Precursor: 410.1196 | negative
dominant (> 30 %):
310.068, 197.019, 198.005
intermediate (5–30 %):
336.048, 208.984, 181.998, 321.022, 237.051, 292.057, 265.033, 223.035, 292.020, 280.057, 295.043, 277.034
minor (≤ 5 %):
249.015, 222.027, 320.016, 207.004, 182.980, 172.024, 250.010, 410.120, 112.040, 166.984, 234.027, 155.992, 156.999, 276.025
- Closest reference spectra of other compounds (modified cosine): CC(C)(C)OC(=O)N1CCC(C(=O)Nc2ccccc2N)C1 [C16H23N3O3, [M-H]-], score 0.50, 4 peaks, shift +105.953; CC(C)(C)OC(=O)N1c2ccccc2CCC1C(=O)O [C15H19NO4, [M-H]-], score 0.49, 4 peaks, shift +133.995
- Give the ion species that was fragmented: [M-H]-
- Possible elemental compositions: C18H22FN3O5S (+1.1 ppm), C13H20F3N7O3S (-7.7 ppm), C14H23F5NO5P (+8.5 ppm); 177 CHNOPSFCl formulas within 10 ppm
- From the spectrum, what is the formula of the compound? C18H22FN3O5S
- Give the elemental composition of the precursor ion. C18H21FN3O5S-
- Structure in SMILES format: COc1cc(F)cc2sc(NC(=O)C3COCCN3C(=O)OC(C)(C)C)nc12
- Which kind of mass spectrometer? Bruker timsTOF Pro 2
- Which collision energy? 40 eV
- CCS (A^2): 197.7
